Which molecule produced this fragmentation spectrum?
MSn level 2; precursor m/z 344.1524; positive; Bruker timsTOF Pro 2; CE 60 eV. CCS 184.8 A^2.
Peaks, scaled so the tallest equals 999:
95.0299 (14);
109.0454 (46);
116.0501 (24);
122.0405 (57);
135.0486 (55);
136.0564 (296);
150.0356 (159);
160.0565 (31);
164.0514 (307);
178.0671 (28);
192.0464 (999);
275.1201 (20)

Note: [M+H]+ assumed; M = 344.1524 - 1.0073 = 343.1451 Da.
Formula: C17H18FN5O2, +2.0 ppm, RDBE 11 (one of 51 candidates at 10 ppm).
Fragment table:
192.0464 C10H7FNO2+, loss of C7H12N4
164.0514 C9H7FNO+, loss of C8H12N4O
160.0565 C10H7FN+, loss of C7H12N4O2
150.0356 C8H5FNO+, loss of C9H14N4O
136.0564 C8H7FN+, loss of C9H12N4O2
135.0486 C8H6FN+, loss of C9H13N4O2
122.0405 C7H5FN+, loss of C10H14N4O2
109.0454 C7H6F+, loss of C10H13N5O2; fluorobenzyl
Matched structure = 7-fluoro-6-[(2S)-2-[(1H-1,2,3-triazol-1-yl)methyl]pyrrolidine-1-carbonyl]-1,2,3,4-tetrahydroquinolin-2-one, C17H18FN5O2, c1c2c(cc(F)c1C(=O)N1CCCC1Cn1ccnn1)NC(=O)CC2
